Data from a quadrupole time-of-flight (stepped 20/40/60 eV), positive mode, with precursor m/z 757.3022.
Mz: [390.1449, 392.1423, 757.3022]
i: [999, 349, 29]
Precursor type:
[2M+Na]+
Write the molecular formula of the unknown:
C19H26ClNO4
Which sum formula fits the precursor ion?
C38H52Cl2N2NaO8+
